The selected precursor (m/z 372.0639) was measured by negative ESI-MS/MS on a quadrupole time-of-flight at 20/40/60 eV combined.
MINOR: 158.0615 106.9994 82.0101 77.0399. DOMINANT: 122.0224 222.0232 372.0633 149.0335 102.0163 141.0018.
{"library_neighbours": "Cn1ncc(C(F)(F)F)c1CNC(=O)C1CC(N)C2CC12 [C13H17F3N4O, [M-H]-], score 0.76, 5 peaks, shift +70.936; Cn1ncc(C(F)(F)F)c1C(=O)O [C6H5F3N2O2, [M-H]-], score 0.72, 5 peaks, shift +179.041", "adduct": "[M-H]-", "formula": "C15H14F3N3O3S", "smiles": "Cn1ncc(C(F)(F)F)c1C(=O)NC1CCS(=O)(=O)c2ccccc21"}
